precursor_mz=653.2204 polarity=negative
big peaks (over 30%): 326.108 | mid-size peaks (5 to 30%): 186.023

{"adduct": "[2M-H]-", "formula": "C15H21NO5S", "fragments": "186.023 C7H8NO3S-", "smiles": "COc1ccc(S(=O)(=O)NCC2CCC(C(=O)O)CC2)cc1", "name": "4-[(4-methoxybenzenesulfonamido)methyl]cyclohexane-1-carboxylic acid", "instrument": "Bruker timsTOF Pro 2", "collision_energy": "40 eV", "ccs": "244.7"}
